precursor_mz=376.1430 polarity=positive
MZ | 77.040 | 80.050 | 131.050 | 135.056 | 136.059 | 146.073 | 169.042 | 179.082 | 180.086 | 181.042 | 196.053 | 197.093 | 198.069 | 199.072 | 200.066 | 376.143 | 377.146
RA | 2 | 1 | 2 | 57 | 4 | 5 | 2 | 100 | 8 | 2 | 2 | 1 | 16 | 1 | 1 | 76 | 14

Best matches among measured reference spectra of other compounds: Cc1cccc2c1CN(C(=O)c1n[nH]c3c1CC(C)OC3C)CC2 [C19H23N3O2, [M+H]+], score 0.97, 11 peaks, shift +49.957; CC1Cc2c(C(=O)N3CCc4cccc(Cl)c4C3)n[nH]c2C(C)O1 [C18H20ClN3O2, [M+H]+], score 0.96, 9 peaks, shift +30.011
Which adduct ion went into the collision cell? [M+H]+
Possible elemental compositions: C20H17F4N3 (-0.4 ppm), C19H22ClN3O3 (+2.0 ppm), C18H22N3O4P (+2.5 ppm), C9H20ClF2N9O3 (+3.1 ppm), C25H17N3O (-3.8 ppm); 98 CHNOPSFCl formulas within 10 ppm
Predicted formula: C19H22ClN3O3
Fragment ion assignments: 198.069 C10H13ClNO+, 179.082 C9H11N2O2+, 135.056 C7H7N2O+
Putative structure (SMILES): COc1cc2c(cc1Cl)CN(C(=O)c1n[nH]c3c1CC(C)OC3C)CC2
Which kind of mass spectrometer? Bruker timsTOF Pro 2
Collision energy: stepped 20/40/60 eV
CCS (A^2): 192.8
